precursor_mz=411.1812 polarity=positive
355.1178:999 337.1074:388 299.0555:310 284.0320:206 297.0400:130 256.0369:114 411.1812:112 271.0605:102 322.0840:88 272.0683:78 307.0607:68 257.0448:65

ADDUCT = [M+H]+
CANDIDATE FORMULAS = C14H27FN6O5S (-2.1 ppm), C24H26O6 (+2.4 ppm), C16H30F4O5S (-2.6 ppm); 65 CHNOPSFCl formulas within 5 ppm
FORMULA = C24H26O6
PRECURSOR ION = C24H27O6+
FRAGMENTS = 355.1178 C20H19O6+, 337.1074 C20H17O5+, 299.0555 C16H11O6+, 297.0400 C16H9O6+, 284.0320 C15H8O6+
CLASS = Organoheterocyclic compounds > Benzopyrans > 1-benzopyrans
NP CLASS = Shikimates and Phenylpropanoids; Xanthones; Plant xanthones
SMILES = COc1c(O)cc2c(=O)c3c(O)cc(O)c(CC=C(C)C)c3oc2c1CC=C(C)C
NAME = Cratoxyarborenone E
MAIN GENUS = Cratoxylum
INSTRUMENT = Orbitrap ID-X, MSn scans merged into one pseudo-MS2
COLLISION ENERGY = stepped or merged NCE 20/30/40/60
